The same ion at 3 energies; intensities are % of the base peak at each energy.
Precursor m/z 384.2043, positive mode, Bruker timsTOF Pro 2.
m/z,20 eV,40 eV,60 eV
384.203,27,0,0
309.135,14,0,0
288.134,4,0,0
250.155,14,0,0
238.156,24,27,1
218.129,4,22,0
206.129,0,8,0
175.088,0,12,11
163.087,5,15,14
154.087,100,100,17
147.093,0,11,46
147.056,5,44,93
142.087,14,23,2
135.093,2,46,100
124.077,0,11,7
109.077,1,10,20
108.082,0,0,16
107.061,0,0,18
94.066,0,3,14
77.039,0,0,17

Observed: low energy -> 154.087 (C8H12NO2+) base peak; high energy -> 135.093 (C8H11N2+) base peak.
Adduct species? [M+H]+
What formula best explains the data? C20H25N5O3
What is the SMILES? COCCN1C(=O)CC(CNc2nc3ccccc3o2)C1c1cnn(C)c1C
